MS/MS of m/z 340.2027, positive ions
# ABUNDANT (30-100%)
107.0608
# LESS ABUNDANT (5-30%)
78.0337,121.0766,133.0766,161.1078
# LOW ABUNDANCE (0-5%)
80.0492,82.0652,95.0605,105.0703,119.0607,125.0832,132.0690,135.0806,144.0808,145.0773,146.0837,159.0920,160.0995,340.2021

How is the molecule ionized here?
[M+H]+
Possible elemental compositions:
C20H25N3O2 (+2.2 ppm), C14H27F2N3O4 (-4.5 ppm), C13H22FN9O (+6.7 ppm), C17H29N3O2S (-7.7 ppm), C13H30FN5S2 (+8.1 ppm); 29 CHNOPSFCl formulas within 10 ppm
Elemental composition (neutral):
C20H25N3O2
Annotate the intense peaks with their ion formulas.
161.1078 C10H13N2+; 133.0766 C8H9N2+; 121.0766 C7H9N2+; 107.0608 C6H7N2+; 78.0337 C5H4N+
Give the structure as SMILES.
Cc1ccc(C)c(OCC(=O)NC2CCN(c3ccccn3)CC2)c1
Instrument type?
Bruker timsTOF Pro 2
CE:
40 eV
Collision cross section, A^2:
182.8
